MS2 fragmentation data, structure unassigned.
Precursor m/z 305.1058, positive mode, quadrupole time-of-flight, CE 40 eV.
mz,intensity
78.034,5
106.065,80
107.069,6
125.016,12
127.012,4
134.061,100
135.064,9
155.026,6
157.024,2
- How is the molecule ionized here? [M+H]+
- Identify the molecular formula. C16H17ClN2O2
- Top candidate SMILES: COc1cccc(Cl)c1CNC(=O)CCc1ccccn1
